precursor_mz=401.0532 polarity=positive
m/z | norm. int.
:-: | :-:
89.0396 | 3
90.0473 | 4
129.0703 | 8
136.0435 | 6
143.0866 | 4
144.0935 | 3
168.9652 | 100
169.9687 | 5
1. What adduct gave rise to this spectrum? [M+H]+
2. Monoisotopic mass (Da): 400.0456
3. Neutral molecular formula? C16H21BrN2O3S
4. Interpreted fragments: 168.9652 C7H6Br+, 144.0935 C11H12+, 143.0866 C11H11+, 136.0435 C4H10NO2S+
5. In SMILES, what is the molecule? O=C(NC1CCS(=O)(=O)C1)NC(c1ccc(Br)cc1)C1CCC1
6. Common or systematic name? 1-[(4-bromophenyl)(cyclobutyl)methyl]-3-(1,1-dioxo-1lambda6-thiolan-3-yl)urea
7. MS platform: Bruker timsTOF Pro 2
8. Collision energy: 60 eV
9. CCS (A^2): 187.8
